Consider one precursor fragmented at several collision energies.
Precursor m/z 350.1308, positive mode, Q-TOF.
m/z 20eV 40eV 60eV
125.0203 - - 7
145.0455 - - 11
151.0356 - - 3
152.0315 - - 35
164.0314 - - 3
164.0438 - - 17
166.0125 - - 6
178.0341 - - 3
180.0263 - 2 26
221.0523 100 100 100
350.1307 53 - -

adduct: [M+H]+
formula: C17H17F2N3O3
smiles: C(=O)(O)C1CCN(C(=O)c2cn(C)nc2-c2ccc(F)cc2F)CC1
